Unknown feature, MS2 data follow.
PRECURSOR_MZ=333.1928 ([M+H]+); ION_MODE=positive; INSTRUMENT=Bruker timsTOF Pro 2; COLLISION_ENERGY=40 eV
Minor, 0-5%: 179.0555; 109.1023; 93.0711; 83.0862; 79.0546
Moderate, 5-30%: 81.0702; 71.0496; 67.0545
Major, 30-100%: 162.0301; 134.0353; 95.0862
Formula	C17H24N4O3
Smiles	CCC(CC)C1CC(NC(=O)c2ccc3[nH]c(=O)[nH]c3n2)CCO1
Name	2-oxo-N-[2-(pentan-3-yl)oxan-4-yl]-1H,2H,3H-imidazo[4,5-b]pyridine-5-carboxamide
